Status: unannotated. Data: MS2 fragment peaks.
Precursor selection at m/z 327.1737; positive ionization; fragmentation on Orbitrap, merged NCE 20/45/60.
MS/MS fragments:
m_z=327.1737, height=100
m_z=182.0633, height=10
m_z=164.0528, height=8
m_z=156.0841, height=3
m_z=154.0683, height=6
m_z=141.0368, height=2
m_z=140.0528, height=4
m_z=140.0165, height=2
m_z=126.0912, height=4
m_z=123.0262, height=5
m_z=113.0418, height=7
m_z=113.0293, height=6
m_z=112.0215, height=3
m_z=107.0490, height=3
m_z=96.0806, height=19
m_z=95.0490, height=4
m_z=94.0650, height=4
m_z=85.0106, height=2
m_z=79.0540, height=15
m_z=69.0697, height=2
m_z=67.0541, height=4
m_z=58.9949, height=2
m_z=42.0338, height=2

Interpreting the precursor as [M+H]+ gives M = 327.1737 - 1.0073, i.e. 326.1664 Da.
A 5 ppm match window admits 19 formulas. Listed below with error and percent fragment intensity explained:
C16H26N2O3S 0.0 ppm, 100%
C10H27N6O2PS +3.2 ppm, 76%
C9H23FN8O2S +4.8 ppm, 76%
Given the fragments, C16H26N2O3S is the most plausible formula (0.0 ppm; RDBE 5).
Top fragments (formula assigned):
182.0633 C9H12NOS+, loss of C7H15NO2
164.0528 C9H10NS+, loss of C7H17NO3
154.0683 C8H12NS+, loss of C8H15NO3
126.0912 C7H12NO+, loss of C9H15NO2S
123.0262 C7H7S+, loss of C9H20N2O3
113.0293 C5H7NS+, loss of C11H20NO3
96.0806 C6H10N+, loss of C10H17NO3S
94.0650 C6H8N+, loss of C10H19NO3S
79.0540 C6H7+, loss of C10H20N2O3S
The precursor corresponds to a C16H26N2O3S species with structure COCC1(O)CCN(C(=O)c2sc(C)nc2CC(C)C)CC1.
